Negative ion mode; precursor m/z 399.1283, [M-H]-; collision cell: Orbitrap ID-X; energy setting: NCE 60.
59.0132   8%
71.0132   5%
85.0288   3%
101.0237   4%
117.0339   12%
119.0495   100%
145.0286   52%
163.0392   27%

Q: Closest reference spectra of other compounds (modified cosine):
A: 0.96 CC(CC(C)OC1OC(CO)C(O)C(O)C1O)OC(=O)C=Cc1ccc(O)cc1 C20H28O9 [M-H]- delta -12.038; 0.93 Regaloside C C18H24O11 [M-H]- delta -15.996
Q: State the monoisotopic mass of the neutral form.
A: 400.1369
Q: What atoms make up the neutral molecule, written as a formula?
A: C18H24O10
Q: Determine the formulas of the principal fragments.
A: 163.0392 C9H7O3-, 145.0286 C9H5O2-, 119.0495 C8H7O-, 117.0339 C8H5O-, 101.0237 C4H5O3-, 71.0132 C3H3O2-, 59.0132 C2H3O2-
Q: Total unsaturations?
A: 7
Q: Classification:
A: Lipids and lipid-like molecules > Glycerolipids
Q: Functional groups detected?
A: ester; phenol; alcohol; glycoside; benzene ring
Q: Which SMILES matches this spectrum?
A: O=C(C=Cc1ccc(O)cc1)OCC(O)COC1OC(CO)C(O)C(O)C1O
Q: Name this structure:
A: Regaloside A
